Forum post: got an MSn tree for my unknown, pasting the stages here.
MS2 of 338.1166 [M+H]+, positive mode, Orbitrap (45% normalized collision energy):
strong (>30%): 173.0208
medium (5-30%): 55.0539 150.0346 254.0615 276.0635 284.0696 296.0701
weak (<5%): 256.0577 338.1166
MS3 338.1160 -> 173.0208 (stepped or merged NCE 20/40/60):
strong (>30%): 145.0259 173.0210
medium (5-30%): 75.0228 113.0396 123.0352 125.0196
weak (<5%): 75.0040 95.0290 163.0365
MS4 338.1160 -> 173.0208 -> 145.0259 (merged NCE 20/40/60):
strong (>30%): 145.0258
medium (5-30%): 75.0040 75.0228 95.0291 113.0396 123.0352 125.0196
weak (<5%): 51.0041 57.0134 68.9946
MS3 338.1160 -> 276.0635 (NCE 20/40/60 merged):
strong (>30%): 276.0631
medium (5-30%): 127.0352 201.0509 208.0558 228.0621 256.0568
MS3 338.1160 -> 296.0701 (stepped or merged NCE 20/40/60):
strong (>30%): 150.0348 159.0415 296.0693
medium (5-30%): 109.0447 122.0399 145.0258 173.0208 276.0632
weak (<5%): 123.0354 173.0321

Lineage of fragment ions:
C18H16F4NO+ -(C10H12FN)-> C8H4F3O+ -(CO)-> C7H4F3+
C18H16F4NO+ -(C3H7F)-> C15H9F3NO+
C18H16F4NO+ -(C3H6)-> C15H10F4NO+
{"formula": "C18H15F4NO", "smiles": "CC1CCc2cc(F)ccc2N1C(=O)c1cccc(C(F)(F)F)c1", "name": "(6-fluoro-2-methyl-3,4-dihydroquinolin-1(2H)-yl)[3-(trifluoromethyl)phenyl]methanone"}
